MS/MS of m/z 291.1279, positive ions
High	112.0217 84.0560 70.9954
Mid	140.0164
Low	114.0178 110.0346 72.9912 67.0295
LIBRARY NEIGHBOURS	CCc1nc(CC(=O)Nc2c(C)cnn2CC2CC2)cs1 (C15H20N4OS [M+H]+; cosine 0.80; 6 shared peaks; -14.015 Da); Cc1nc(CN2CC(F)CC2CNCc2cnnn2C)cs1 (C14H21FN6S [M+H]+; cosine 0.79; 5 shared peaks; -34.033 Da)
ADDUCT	[M+H]+
FORMULA	C14H18N4OS
SMILES	Cc1nc(CC(=O)Nc2ccnn2C2CCCC2)cs1
INSTRUMENT	Bruker timsTOF Pro 2
COLLISION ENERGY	60 eV
CCS	165.7
